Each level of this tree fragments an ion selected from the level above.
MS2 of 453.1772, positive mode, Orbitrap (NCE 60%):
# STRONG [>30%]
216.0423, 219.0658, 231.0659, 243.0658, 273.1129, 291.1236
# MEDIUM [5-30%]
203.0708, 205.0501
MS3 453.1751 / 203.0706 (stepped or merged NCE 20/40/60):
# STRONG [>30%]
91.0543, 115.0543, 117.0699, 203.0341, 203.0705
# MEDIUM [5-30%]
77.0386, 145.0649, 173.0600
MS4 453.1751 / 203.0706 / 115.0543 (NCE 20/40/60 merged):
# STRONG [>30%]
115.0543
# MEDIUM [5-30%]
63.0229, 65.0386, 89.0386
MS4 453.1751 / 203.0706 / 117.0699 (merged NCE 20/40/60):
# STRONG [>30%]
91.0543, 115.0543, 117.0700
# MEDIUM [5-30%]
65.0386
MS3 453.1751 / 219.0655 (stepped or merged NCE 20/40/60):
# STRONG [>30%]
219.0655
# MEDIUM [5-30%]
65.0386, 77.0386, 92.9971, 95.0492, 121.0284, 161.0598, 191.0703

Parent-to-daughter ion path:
C22H29O10+, minus C10H18O7 gives C12H11O3+, minus C3H4O3 gives C9H7+
C22H29O10+, minus C10H18O6 gives C12H11O4+
Adduct	[M+H]+
Formula	C22H28O10
Smiles	COc1c2c(cc3oc(C)cc(=O)c13)OC(C(C)(C)OC1OC(CO)C(O)C(O)C1O)C2
Name	5-O-Methylvisammioside
